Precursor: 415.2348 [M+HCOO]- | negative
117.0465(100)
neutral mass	370.2369
formula	C21H30N4O2
fragments	117.0465 C7H5N2-
smiles	O=C(CCn1cnc2ccccc21)NCC1(N2CCOCC2)CCCCC1
name	3-(1H-1,3-benzodiazol-1-yl)-N-{[1-(morpholin-4-yl)cyclohexyl]methyl}propanamide
instrument	Bruker timsTOF Pro 2
collision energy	60 eV
ccs	204.0
